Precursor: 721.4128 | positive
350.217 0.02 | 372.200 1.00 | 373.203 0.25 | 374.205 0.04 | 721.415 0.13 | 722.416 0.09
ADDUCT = [2M+Na]+
FORMULA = C17H27N5O3
INSTRUMENT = Bruker timsTOF Pro 2
COLLISION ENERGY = 20/40/60 eV combined
CCS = 260.4
